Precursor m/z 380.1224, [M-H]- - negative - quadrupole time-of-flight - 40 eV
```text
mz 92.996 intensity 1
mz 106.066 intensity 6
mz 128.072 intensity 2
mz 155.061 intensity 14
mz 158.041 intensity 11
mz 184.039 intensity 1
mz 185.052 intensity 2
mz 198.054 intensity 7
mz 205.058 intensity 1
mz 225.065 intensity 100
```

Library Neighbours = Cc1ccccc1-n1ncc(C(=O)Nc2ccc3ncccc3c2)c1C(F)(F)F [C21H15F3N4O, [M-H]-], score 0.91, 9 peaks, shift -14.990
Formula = C18H18F3N3O3
Fragments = 225.065 C11H8F3N2-; 155.061 C10H7N2-
Rdbe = 10
Groups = carboxylic acid; amide; benzene ring; pyrrolidine; pyrazole; trifluoromethyl
Smiles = Cc1ccccc1-n1ncc(C(=O)N2CCC(C)(C(=O)O)C2)c1C(F)(F)F
